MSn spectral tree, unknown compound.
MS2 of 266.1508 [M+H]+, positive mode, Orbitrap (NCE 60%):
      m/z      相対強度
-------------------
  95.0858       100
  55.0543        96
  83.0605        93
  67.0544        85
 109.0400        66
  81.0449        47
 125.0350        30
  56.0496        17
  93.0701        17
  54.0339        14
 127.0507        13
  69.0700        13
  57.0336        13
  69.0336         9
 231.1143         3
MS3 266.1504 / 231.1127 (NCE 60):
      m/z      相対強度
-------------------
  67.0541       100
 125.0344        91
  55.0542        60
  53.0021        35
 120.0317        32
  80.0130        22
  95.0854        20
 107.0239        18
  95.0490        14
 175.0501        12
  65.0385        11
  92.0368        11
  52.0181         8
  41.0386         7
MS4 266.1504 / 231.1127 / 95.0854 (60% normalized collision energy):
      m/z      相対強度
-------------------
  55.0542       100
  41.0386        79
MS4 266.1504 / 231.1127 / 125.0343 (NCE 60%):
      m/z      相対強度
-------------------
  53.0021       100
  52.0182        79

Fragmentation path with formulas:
C13H20N3O3+, minus H5NO gives C13H15N2O2+, minus C6H4N2O2 gives C7H11+
1. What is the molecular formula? C13H19N3O3
2. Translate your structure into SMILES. CCC1CC(C(=O)Nc2c[nH]c(C(N)=O)c2)CCO1
